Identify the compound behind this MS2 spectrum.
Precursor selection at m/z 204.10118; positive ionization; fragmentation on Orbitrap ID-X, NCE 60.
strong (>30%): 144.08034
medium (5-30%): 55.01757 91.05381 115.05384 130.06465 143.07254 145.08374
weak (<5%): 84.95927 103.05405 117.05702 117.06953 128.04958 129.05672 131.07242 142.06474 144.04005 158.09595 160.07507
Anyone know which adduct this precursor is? [M+H]+. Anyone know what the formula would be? C12H13NO2. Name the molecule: 3-(7-methyl-1h-indol-3-yl)propanoic acid. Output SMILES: Cc1cccc2c(CCC(=O)O)c[nH]c12.
